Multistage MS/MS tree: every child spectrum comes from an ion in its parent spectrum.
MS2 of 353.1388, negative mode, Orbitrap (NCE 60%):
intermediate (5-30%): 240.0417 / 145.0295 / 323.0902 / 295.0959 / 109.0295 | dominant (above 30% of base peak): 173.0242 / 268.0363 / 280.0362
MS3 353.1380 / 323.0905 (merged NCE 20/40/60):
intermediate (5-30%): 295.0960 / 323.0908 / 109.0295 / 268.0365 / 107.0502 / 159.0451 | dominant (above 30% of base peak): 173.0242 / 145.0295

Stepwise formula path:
C21H21O5-, minus C2H6 gives C19H15O5-
Question: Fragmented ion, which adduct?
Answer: [M-H]-
Question: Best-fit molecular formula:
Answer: C21H22O5
Question: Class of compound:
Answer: 2-arylbenzofuran flavonoids
Question: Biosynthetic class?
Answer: Shikimates and Phenylpropanoids; Isoflavonoids
Question: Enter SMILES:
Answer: COc1cc2oc(-c3ccc(O)cc3O)cc2c(OC)c1CC=C(C)C
Question: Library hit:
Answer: Gancaonin I
